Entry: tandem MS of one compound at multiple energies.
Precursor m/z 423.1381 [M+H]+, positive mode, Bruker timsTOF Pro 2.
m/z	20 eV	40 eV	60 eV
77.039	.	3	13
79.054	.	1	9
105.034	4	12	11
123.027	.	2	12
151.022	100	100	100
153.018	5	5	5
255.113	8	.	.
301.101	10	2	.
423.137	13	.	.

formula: C23H22N2O4S
smiles: c1(OC)cc(NC(=O)c2cc3c(s2)CCC3)c(OC)cc1NC(=O)c1ccccc1
